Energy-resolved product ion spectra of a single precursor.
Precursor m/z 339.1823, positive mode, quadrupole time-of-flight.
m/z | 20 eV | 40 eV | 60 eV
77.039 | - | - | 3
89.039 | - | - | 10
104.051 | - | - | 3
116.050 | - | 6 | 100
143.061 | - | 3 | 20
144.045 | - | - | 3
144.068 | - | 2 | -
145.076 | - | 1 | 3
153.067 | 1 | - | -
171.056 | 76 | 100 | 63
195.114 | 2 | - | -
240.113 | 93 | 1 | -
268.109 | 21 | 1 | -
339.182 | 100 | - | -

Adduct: [M+H]+
Formula: C19H22N4O2
Smiles: C=CCN(C)C(=O)C1CCCN1C(=O)c1cncn1-c1ccccc1
